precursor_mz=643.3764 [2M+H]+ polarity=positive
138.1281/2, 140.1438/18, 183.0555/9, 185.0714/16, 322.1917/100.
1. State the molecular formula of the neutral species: C20H23N3O
2. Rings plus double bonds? 11
3. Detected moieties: amide; benzene ring; pyrrolidine; pyrimidine
4. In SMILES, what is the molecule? O=C(c1ccccc1-c1cncnc1)N1CCC2(CCCCC2)C1
5. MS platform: Bruker timsTOF Pro 2
6. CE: stepped 20/40/60 eV
7. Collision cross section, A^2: 258.3
